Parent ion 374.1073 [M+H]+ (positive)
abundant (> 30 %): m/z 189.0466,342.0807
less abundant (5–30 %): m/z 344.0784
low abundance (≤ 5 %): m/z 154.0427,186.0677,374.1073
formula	C19H17ClFN3O2
neutral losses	CH4O (methanol) to 342.0807
smiles	c1cc(Cl)cc(C(CNC(=O)c2c[nH]nc2-c2ccccc2F)OC)c1
instrument	Bruker timsTOF Pro 2
collision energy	20 eV
ccs	183.8
